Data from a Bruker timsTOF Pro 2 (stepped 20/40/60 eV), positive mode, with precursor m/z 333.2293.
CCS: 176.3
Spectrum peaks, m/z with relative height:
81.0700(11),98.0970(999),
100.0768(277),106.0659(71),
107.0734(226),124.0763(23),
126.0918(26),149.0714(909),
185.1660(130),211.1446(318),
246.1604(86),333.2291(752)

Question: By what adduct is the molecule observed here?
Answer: [M+H]+
Question: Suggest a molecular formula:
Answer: C18H28N4O2
Question: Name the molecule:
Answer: N-[(5-methylpyridin-3-yl)methyl]-4-[(morpholin-4-yl)methyl]piperidine-1-carboxamide
Question: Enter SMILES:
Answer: Cc1cncc(CNC(=O)N2CCC(CN3CCOCC3)CC2)c1
